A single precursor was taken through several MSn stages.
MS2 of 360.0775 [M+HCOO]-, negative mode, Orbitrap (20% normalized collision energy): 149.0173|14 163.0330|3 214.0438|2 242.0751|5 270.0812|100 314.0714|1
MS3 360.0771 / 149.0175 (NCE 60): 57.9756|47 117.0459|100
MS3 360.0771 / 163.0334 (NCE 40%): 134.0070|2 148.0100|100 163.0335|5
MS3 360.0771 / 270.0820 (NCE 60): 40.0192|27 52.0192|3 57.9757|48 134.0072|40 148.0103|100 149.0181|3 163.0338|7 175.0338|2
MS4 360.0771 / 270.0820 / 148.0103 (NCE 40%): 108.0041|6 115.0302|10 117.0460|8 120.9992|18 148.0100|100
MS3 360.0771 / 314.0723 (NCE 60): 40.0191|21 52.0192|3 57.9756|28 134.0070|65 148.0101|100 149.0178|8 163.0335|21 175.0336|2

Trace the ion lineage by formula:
C15H14N5O4S-, minus C8H9N3O4 gives C7H5N2S-
C15H14N5O4S-, minus C7H7N3O4 gives C8H7N2S-
C15H14N5O4S-, minus C2H2O4 gives C13H12N5S-, minus C6H8N3 gives C7H4N2S-
C15H14N5O4S-, minus CH2O2 gives C14H12N5O2S-
{"formula": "C14H13N5O2S", "smiles": "O=C(O)c1cn(C2CCN(c3nc4ccccc4s3)C2)nn1"}
